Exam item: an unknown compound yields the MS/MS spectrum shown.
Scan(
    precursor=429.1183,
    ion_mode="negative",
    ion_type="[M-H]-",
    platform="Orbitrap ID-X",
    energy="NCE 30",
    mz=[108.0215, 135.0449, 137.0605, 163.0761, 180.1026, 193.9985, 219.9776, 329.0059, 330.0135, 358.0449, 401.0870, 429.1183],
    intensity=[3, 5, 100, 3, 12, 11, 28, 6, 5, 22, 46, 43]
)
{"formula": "C20H22ClF3N2O3", "smiles": "CCOc1cccc(OCCN(C)C)c1C(=O)Nc1ccc(Cl)c(C(F)(F)F)c1"}
